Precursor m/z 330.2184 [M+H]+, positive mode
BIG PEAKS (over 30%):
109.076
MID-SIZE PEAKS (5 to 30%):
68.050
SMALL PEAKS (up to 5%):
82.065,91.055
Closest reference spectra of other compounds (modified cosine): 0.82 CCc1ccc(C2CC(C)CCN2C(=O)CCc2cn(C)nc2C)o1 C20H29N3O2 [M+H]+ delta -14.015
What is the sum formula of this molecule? C19H27N3O2
Elemental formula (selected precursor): C19H28N3O2+
Peak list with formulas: 109.076 C6H9N2+; 91.055 C7H7+; 68.050 C4H6N+
Class-specific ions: 91.055 = benzyl/tropylium
Resolved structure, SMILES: COc1ccccc1COC1CCN(Cc2cn(C)nc2C)CC1
Which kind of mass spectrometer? Bruker timsTOF Pro 2
Which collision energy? 60 eV
Collision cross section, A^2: 184.7
